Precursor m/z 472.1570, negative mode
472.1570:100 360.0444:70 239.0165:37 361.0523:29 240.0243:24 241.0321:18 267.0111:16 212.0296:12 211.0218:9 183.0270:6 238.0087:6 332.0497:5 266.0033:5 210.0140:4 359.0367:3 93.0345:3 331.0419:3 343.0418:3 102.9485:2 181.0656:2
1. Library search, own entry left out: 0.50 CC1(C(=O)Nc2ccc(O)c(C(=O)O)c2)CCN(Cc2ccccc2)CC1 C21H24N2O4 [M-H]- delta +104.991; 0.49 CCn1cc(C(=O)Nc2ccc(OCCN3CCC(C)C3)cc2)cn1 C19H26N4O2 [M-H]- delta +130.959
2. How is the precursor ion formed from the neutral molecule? [M-H]-
3. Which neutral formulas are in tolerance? C19H27N3O11 (-0.6 ppm), C16H24F5N7O2S (+2.2 ppm), C23H33ClFNO2S2 (+3.7 ppm), C28H27NO4S (-3.8 ppm), C11H31ClF2N9O3PS (-4.7 ppm); 127 CHNOPSFCl formulas within 5 ppm
4. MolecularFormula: C28H27NO4S
5. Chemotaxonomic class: Organooxygen compounds / Carbonyl compounds
6. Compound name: raloxifene
7. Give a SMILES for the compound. O=C(c1ccc(OCCN2CCCCC2)cc1)c1c(-c2ccc(O)cc2)sc2cc(O)ccc12
8. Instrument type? Orbitrap ID-X, MSn scans merged into one pseudo-MS2
9. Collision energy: stepped or merged NCE 20/40/45/60
